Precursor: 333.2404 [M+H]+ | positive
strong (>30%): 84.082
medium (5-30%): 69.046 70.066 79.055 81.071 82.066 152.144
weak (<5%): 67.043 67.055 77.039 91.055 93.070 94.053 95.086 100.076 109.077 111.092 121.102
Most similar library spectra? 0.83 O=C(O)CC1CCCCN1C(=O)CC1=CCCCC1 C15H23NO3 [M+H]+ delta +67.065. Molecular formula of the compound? C17H28N6O. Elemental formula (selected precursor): C17H29N6O+. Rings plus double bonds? 7. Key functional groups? amide, tertiary amine, pyrrolidine. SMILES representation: Cn1nnnc1CN1CCCC1C(=O)N1CCCC1C1CCCC1. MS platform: Bruker timsTOF Pro 2. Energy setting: 60 eV. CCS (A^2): 179.6.
